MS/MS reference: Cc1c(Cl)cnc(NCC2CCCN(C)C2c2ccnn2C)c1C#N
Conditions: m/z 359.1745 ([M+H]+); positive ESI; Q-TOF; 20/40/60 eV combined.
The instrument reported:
95.0619 31
96.0783 7
110.0976 43
135.0927 10
149.1086 50
153.0223 8
161.1084 13
180.0335 58
180.1507 100
192.1507 41
328.1336 50
359.1753 43
Collision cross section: 187.2
